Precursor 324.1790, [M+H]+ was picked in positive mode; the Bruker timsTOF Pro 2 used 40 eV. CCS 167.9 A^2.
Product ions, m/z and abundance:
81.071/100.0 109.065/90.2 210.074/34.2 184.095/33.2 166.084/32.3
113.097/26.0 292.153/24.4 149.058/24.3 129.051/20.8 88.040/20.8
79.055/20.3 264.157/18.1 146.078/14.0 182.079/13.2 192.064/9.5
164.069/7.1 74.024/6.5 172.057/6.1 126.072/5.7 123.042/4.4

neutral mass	323.1708
formula	C15H24F3NO3
smiles	COC1(C(=O)N2CCCC(O)(C(F)(F)F)CC2)CCCCC1
